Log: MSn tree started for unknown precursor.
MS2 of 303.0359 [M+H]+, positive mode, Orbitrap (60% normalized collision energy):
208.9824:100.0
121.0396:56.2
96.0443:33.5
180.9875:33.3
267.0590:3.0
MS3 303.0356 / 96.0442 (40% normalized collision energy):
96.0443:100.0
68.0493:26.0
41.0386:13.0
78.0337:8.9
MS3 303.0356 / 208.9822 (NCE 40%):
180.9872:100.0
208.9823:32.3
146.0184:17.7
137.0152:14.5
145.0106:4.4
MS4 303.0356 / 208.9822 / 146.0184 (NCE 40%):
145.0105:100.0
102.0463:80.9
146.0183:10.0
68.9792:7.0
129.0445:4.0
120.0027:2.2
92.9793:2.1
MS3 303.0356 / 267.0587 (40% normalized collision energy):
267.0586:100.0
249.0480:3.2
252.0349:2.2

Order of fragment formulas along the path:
C15H12ClN2OS+, minus C5H6N2 gives C10H6ClOS+, minus CClO gives C9H6S+
C15H12ClN2OS+, minus ClH gives C15H11N2OS+
Q: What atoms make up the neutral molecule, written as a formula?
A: C15H11ClN2OS
Q: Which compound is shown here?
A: 3-chloro-6-methyl-N-(3-pyridinyl)-1-benzothiophene-2-carboxamide
Q: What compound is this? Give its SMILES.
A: Cc1ccc2c(Cl)c(C(=O)Nc3cccnc3)sc2c1
